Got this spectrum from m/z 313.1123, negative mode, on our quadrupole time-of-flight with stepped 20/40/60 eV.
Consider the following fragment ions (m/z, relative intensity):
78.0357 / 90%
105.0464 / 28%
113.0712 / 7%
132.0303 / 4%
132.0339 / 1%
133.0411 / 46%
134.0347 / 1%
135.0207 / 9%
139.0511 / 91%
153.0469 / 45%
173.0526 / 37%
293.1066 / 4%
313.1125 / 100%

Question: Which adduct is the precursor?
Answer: [M-H]-
Question: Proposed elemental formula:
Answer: C13H16F2N4O3
Question: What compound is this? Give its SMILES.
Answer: O=C1CCN(C(=O)Nc2cccnc2OCC(F)F)CCN1
